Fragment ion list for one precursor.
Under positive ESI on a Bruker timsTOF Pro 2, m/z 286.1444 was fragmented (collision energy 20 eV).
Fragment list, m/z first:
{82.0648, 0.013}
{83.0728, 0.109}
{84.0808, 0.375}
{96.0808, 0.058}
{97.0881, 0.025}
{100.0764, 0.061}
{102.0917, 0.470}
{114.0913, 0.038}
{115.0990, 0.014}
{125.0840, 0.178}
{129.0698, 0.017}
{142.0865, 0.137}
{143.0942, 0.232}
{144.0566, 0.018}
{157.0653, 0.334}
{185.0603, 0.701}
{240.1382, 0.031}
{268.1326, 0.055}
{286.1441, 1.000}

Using [M+H]+, the arithmetic 286.1444 - 1.0073 gives 285.1371 Da for M.
Tolerance 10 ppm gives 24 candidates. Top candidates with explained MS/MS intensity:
C10H25ClN3O2P -0.6 ppm, 91%
C8H21FN5O3P +1.8 ppm, 99%
C17H19NO3 +2.2 ppm, 100%
C7H17F2N7O3 +3.6 ppm, 99%
C10H16FN7O2 +7.6 ppm, 100%
Fragment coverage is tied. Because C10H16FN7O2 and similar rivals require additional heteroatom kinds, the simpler C17H19NO3 is chosen (+2.2 ppm; RDBE 9).
Can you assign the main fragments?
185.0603 C12H9O2+, loss of C5H11NO
157.0653 C11H9O+, loss of C6H11NO2
143.0942 C7H13NO2+, loss of C10H7O
142.0865 C7H12NO2+, loss of C10H8O
125.0840 C7H11NO+, loss of C10H9O2
102.0917 C5H12NO+, loss of C12H8O2
100.0764 C5H10NO+, loss of C12H10O2
84.0808 C5H10N+, loss of C12H10O3; tetrahydropyridinium (piperidine type)
83.0728 C5H9N+, loss of C12H11O3
Pieces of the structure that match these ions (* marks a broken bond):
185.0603 *C(=O)COc1cccc2ccccc12
157.0653 *COc1cccc2ccccc12
143.0942 *CC(=O)N1CCCC(O)C1
142.0865 *CC(=O)N1CCCC(O)C1
Best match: O=C(COc1cccc2ccccc12)N1CCCC(O)C1 [C17H19NO3]
